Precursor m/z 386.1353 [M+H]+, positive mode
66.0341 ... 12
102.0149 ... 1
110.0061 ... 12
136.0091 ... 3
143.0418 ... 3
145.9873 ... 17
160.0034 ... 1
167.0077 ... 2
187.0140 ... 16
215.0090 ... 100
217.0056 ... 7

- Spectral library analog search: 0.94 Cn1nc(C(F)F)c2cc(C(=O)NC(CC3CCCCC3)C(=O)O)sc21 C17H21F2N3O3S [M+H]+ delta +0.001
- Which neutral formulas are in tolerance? C17H21F2N3O3S (+2.2 ppm), C12H21F6N3O2S (+5.6 ppm), C12H24FN5O4S2 (+6.9 ppm); 118 CHNOPSFCl formulas within 10 ppm
- Proposed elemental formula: C17H21F2N3O3S
- Identify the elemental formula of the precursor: C17H22F2N3O3S+
- Determine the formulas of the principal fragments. 217.0056 C10H5N2O2S+, 215.0090 C8H5F2N2OS+, 66.0341 C4H4N+
- Inferred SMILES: Cn1nc(C(F)F)c2cc(C(=O)N3CCOCC4(CCOCC4)C3)sc21
- Instrument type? Bruker timsTOF Pro 2
- Which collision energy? 60 eV
- Collision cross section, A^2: 185.5
